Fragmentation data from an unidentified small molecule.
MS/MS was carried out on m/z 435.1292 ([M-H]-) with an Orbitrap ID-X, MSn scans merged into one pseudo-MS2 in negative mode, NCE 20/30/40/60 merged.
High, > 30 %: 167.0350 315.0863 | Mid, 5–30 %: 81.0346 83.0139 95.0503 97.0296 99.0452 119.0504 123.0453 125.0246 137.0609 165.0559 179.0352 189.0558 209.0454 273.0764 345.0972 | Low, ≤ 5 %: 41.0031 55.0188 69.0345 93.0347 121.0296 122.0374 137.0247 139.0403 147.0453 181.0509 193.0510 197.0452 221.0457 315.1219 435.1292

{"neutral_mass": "436.1369", "precursor_ion": "C21H23O10-", "fragments": "345.0972 C18H17O7-; 315.0863 C17H15O6-; 273.0764 C15H13O5-; 167.0350 C8H7O4-; 137.0609 C8H9O2-; 125.0246 C6H5O3-; 123.0453 C7H7O2-; 95.0503 C6H7O-", "neutral_losses": "C6H10O5 (an anhydrohexose) to 273.0764", "formula": "C21H24O10", "rdbe": "10", "class": "Phenylpropanoids and polyketides > Linear 1,3-diarylpropanoids", "np_class": "Shikimates and Phenylpropanoids / Flavonoids / Chalcones", "groups": "ketone; phenol; alcohol; benzene ring", "name": "Nothofagin", "smiles": "O=C(CCc1ccc(O)cc1)c1c(O)cc(O)c(C2OC(CO)C(O)C(O)C2O)c1O", "main_family": "Fabaceae"}
